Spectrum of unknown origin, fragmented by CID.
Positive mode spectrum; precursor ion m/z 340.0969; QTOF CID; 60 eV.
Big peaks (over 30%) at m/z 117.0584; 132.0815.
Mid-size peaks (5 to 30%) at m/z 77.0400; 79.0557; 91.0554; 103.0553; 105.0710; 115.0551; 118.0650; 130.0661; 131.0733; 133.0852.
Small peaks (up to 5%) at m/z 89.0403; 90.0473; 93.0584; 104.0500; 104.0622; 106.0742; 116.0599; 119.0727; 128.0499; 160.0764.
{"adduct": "[M+H]+", "formula": "C17H14ClN5O", "groups": "amide, benzene ring, aryl chloride", "smiles": "O=C(Cn1nnc(-c2ccccc2Cl)n1)N1CCc2ccccc21", "name": "2-[5-(2-chlorophenyl)-2H-1,2,3,4-tetrazol-2-yl]-1-(2,3-dihydro-1H-indol-1-yl)ethan-1-one"}
